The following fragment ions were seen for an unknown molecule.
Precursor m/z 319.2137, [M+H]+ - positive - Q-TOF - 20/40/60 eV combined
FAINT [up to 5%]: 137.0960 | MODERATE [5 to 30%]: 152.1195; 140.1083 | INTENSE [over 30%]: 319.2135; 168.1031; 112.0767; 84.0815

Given [M+H]+, one obtains M = 319.2137 - 1.0073 = 318.2064 Da.
Of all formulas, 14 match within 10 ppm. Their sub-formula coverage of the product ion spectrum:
C14H27FN4O3 -0.9 ppm, 100%
C15H31N2O3P -2.5 ppm, 100%
C17H26N4O2 +2.7 ppm, 100%
C10H23FN10O +7.5 ppm, 79%
C14H30N4O2S -7.9 ppm, 100%
Tied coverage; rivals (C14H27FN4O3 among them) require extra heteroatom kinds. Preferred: C17H26N4O2, +2.7 ppm, RDBE 7.
With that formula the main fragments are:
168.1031 C9H14NO2+, loss of C8H13N3
152.1195 C8H14N3+, loss of C9H13NO2
140.1083 C8H14NO+, loss of C9H13N3O
112.0767 C6H10NO+, loss of C11H17N3O
84.0815 C5H10N+, loss of C12H17N3O2; tetrahydropyridinium (piperidine type)
The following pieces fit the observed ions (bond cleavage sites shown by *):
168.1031 *C(=O)C1CCCN(C(=O)CC)C1
152.1195 *N(C)c1cccnc1N(C)C
140.1083 *C1CCCN(C(=O)CC)C1
84.0815 *C1CCCN(*)C1
Verdict: CCC(=O)N1CCCC(C(=O)N(C)c2cccnc2N(C)C)C1 (formula C17H26N4O2).
